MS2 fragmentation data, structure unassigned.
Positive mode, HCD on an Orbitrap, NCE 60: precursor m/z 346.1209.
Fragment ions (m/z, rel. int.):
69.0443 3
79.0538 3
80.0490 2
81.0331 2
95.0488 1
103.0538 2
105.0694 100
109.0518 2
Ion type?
[M+H]+
Which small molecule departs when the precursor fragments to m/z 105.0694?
C9H11N3O3S
Top-ranked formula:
C17H19N3O3S
Structure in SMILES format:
Cc1cccc(CS(=O)(=O)NCC(c2ccco2)n2cccn2)c1
